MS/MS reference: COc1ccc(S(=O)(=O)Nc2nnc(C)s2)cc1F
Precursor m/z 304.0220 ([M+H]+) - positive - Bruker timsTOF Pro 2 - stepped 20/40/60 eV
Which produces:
strong (>30%): 95.0300 [C6H4F+] 125.0405 [C7H6FO+] 141.0354 189.0023 [C7H6FO3S+] 304.0226 [C10H11FN3O3S2+]
medium (5-30%): 75.0244 77.0395 97.0459 [C6H6F+] 110.0170 153.0468 259.0439
weak (<5%): 125.0064
Collision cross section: 161.7
